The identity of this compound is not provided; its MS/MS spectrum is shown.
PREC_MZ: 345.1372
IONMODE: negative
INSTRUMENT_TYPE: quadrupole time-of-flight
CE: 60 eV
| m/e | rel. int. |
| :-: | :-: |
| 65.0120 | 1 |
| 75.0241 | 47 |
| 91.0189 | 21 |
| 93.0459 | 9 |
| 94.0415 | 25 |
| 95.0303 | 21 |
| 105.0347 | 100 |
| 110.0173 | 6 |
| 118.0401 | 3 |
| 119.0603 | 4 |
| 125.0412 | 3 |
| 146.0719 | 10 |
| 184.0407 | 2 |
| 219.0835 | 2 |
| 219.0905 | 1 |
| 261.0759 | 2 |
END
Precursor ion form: [M-H]-
m/z 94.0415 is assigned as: C4H4N3-
What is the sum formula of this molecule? C17H19FN4O3
Unsaturation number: 10
What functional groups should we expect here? amide; methoxy; benzene ring; pyrimidine; aryl fluoride
Q: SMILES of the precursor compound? Fc1c(OC)cccc1C(=O)NC1CCOCC1Nc1ccncn1
